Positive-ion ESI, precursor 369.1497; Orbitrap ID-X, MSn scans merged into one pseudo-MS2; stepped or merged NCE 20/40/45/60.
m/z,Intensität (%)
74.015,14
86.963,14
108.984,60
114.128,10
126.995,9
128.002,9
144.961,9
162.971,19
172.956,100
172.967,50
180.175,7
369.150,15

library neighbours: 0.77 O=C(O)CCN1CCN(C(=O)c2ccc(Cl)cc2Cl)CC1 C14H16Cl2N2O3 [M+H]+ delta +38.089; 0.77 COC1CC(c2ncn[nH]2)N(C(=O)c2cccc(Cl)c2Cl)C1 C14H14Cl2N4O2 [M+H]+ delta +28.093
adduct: [M+H]+
formula: C19H26Cl2N2O
precursor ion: C19H27Cl2N2O+
fragments: 172.956 C7H3Cl2O+; 144.961 C6H3Cl2+; 114.128 C7H16N+; 108.984 C6H2Cl+; 74.015 C6H2+
smiles: CC(C)(C)CCN1CC2C(CNC(=O)c3cc(Cl)cc(Cl)c3)C2C1
